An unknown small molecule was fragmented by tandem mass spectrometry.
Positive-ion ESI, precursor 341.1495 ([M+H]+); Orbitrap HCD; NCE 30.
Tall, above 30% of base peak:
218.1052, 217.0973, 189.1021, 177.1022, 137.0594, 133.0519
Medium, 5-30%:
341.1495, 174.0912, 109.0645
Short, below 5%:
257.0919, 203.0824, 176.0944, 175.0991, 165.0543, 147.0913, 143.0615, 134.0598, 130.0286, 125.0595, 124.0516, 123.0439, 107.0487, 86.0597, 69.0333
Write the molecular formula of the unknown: C19H20N2O4
Can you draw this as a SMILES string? COc1ccc(OCC(=O)Nc2ccc(N3CCCC3=O)cc2)cc1
